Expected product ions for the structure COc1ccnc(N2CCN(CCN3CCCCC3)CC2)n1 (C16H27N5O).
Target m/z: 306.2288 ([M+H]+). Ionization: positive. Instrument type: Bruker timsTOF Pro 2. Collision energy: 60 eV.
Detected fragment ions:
178.099(100) [C9H12N3O+]; 112.113(99) [C7H14N+]; 109.040(24) [C5H5N2O+]; 150.067(16) [C7H8N3O+]; 150.103(14) [C8H12N3+]; 138.067(11) [C6H8N3O+]; 162.067(10) [C8H8N3O+]; 135.043(10) [C6H5N3O+];
107.048(9); 137.071(9) [C7H9N2O+]; 163.073(8) [C8H9N3O+]; 96.044(8); 84.081(7) [C5H10N+]; 152.082(7) [C7H10N3O+]; 136.051(7) [C6H6N3O+]; 124.087(6) [C6H10N3+]
